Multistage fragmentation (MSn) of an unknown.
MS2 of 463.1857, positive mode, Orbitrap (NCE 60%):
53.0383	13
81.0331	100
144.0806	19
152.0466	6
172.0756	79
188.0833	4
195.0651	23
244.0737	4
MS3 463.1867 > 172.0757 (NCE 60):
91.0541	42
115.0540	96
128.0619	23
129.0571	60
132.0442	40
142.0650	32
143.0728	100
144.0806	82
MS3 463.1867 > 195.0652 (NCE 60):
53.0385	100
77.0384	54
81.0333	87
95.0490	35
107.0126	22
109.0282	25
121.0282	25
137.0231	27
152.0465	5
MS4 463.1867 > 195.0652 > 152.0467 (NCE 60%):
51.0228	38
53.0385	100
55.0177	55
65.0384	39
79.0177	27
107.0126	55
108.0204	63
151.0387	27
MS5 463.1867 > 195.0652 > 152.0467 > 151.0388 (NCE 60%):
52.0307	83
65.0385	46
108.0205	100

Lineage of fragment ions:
C26H27N2O6+ -(C15H17NO5)-> C11H10NO+
C26H27N2O6+ -(C16H16N2O2)-> C10H11O4+ -(C2H3O)-> C8H8O3+ -(H)-> C8H7O3+
Determine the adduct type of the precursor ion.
[M+H]+
Determine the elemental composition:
C26H26N2O6
Candidate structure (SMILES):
COc1cc(C(=O)N(Cc2ccco2)Cc2cc3ccc(C)cc3[nH]c2=O)cc(OC)c1OC
